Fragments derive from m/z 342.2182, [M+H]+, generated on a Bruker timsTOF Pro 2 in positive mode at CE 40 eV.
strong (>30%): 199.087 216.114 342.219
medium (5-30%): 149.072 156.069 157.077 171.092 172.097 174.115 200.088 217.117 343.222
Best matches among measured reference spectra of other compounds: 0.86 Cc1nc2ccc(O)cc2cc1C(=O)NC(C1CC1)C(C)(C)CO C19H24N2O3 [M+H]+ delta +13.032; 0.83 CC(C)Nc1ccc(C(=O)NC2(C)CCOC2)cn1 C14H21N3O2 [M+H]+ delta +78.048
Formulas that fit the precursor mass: C13H27N9S (-0.3 ppm), C17H28FN3O3 (-1.6 ppm), C20H27N3O2 (+1.7 ppm), C19H32ClNO2 (-3.6 ppm), C17H31N3O2S (-8.1 ppm); 28 CHNOPSFCl formulas within 10 ppm
Give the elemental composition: C20H27N3O2
Give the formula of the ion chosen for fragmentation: C20H28N3O2+
Main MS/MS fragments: 216.114 C12H14N3O+, 199.087 C12H11N2O+, 171.092 C11H11N2+, 157.077 C10H9N2+, 156.069 C10H8N2+
Structural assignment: Cc1c(C(=O)NC(C2CC2)C(C)(C)CO)ccc2cnc(C3CC3)n12
